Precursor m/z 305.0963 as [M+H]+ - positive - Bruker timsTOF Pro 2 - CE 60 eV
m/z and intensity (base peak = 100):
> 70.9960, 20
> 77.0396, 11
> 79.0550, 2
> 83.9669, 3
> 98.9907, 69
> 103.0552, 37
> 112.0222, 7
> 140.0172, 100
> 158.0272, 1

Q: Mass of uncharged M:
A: 304.0882
Q: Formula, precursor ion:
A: C15H17N2O3S+
Q: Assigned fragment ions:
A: 140.0172 C6H6NOS+; 103.0552 C8H7+; 77.0396 C6H5+
Q: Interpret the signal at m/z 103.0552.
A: C8H7+
Q: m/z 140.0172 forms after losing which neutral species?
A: C9H11NO2
Q: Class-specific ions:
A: 77.0396 = phenyl
Q: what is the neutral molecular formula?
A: C15H16N2O3S
Q: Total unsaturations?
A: 9
Q: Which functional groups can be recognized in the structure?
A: carboxylic acid, amide, benzene ring, thiazole
Q: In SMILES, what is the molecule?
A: Cc1nc(C(=O)NCC(C(=O)O)c2ccccc2)c(C)s1
